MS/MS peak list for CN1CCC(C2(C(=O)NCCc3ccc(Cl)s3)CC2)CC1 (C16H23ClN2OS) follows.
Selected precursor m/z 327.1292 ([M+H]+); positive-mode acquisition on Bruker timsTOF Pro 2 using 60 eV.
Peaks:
79.0545:26 81.0700:21 94.0654:23 96.0813:100 109.0111:22 109.0656:23 110.0187:29 144.9878:19
Ion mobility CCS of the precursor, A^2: 170.6
